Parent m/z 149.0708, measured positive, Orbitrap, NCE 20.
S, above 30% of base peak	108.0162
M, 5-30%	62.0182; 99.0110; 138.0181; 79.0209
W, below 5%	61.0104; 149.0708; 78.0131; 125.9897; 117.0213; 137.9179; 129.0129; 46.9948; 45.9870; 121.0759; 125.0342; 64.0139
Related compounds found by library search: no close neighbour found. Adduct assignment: [M+H-H2O]+. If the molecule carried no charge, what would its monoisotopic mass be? 166.0742. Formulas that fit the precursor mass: C8H10N2O2 (-0.8 ppm). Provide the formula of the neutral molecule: C8H10N2O2. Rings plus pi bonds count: 5. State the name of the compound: 5,6,7,8-tetrahydroimidazo[1,2-a]pyridine-2-carboxylic acid. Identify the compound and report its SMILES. O=C(O)c1cn2c(n1)CCCC2.
